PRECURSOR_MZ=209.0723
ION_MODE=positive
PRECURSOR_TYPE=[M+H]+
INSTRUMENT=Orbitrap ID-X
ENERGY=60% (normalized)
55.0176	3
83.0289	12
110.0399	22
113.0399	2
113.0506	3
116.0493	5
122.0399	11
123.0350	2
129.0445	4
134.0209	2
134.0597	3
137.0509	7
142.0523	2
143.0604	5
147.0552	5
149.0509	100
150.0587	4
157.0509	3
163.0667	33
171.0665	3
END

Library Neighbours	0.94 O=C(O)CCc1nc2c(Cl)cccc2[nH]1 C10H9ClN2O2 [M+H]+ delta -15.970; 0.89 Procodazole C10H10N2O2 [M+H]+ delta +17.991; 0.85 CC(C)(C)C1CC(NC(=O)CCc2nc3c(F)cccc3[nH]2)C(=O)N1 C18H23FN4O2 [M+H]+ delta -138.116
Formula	C10H9FN2O2
Neutral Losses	CH2O2 (formic acid (or H2O + CO)) to 163.0667; C2H4O2 (acetic acid) to 149.0509
Smiles	O=C(O)CCc1nc2c(F)cccc2[nH]1
